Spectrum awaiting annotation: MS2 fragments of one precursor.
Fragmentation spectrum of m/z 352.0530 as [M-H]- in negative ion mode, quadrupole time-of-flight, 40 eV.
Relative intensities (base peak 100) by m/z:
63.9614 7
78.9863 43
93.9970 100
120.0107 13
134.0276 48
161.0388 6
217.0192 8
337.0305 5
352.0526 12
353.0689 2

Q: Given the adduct [M-H]-, what is the neutral mass? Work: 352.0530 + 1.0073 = 353.0603 Da.
Mass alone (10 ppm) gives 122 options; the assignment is C15H16ClN3O3S, error +0.5 ppm, RDBE 9.
Major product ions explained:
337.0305 C14H12ClN3O3S-, loss of a methyl radical (CH3)
161.0388 C5H9N2O2S-, loss of C10H6ClNO
134.0276 C4H8NO2S-, loss of C11H7ClN2O
93.9970 CH4NO2S-, loss of C14H11ClN2O
78.9863 CH3O2S-, loss of C14H12ClN3O
63.9614 O2S-, loss of C15H15ClN3O
Substructure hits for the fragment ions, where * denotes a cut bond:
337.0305 *S(=O)(=O)NC1CCN(C(=O)c2cc(Cl)cc3cccnc23)C1
161.0388 *N1CCC(NS(C)(=O)=O)C1
93.9970 *NS(C)(=O)=O
78.9863 *S(C)(=O)=O
Verdict: CS(=O)(=O)NC1CCN(C(=O)c2cc(Cl)cc3cccnc23)C1 (formula C15H16ClN3O3S).
